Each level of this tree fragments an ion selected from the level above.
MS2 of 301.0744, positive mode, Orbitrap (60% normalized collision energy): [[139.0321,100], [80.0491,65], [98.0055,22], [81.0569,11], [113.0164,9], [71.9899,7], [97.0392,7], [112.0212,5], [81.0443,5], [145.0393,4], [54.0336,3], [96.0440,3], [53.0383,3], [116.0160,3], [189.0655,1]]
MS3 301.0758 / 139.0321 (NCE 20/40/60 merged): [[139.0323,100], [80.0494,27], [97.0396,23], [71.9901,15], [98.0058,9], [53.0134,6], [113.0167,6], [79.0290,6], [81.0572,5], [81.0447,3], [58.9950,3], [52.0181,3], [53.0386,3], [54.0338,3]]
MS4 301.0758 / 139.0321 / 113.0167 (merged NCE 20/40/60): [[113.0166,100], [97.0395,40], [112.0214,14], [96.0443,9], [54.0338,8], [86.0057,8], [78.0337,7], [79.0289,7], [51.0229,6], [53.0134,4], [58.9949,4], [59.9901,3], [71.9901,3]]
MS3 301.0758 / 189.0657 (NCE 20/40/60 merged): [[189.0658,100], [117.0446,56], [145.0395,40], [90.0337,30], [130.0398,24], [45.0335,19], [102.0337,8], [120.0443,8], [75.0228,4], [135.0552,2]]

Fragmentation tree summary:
C14H13N4O2S+, minus C8H6N2O2 gives C6H7N2S+, minus C2H2 gives C4H5N2S+
C14H13N4O2S+, minus C4H4N2S gives C10H9N2O2+
- Precursor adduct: [M+H]+
- What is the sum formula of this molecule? C14H12N4O2S
- Structure, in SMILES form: N#Cc1cccc(NC(=O)OCCSc2ncccn2)c1
- Identify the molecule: 2-(2-pyrimidinylsulfanyl)ethyl 3-cyanophenylcarbamate
